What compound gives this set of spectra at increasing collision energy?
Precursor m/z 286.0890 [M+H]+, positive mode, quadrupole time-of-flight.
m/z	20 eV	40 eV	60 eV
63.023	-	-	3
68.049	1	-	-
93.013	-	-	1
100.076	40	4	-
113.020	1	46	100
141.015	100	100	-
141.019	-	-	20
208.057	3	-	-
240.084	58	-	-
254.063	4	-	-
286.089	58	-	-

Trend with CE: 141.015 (C7H3F2O+) dominant early, 113.020 (C6H3F2+) dominant late.
Fragments: 240.084 C12H12F2NO2+, 141.019 C6H5O4+, 141.015 C7H3F2O+, 113.020 C6H3F2+, 100.076 C5H10NO+
Formula: C13H13F2NO4
Smiles: COC1(C(=O)O)CCN(C(=O)c2cc(F)cc(F)c2)C1
